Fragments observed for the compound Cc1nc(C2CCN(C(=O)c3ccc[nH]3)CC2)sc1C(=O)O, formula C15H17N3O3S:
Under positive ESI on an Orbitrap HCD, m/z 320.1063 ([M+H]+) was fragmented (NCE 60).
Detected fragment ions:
mz <- c(56.0495, 82.0651, 88.0215, 94.0287, 94.0651, 95.0729, 96.0807, 126.0372, 140.0529, 144.0114, 164.0529, 166.0686, 176.0945, 181.0193, 182.0271, 184.0427, 195.0348, 210.0584, 225.0694, 227.0850)
intensity <- c(6, 63, 12, 56, 15, 16, 9, 8, 26, 32, 6, 17, 7, 7, 12, 9, 11, 100, 16, 37)
